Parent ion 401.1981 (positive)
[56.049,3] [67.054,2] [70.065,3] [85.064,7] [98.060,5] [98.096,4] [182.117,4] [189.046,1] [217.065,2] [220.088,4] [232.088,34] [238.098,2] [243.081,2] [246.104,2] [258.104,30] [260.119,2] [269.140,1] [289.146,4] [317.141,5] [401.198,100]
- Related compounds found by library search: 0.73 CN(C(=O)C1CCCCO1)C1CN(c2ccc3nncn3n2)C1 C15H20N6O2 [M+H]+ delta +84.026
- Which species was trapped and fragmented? [M+H]+
- What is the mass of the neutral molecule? 400.1911
- Composition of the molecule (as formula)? C21H25FN4O3
- Give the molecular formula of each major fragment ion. 317.141 C16H18FN4O2+; 289.146 C15H18FN4O+; 258.104 C14H13FN3O+; 232.088 C12H11FN3O+; 182.117 C10H16NO2+; 98.096 C6H12N+; 98.060 C5H8NO+; 85.064 C5H9O+
- For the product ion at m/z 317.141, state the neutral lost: C5H8O
- Putative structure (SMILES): COc1ccc(-c2ncnc(N3CC(N(C)C(=O)C4CCCCO4)C3)c2F)cc1
- Which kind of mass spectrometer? Orbitrap ID-X
- Which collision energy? NCE 20/45/60 merged
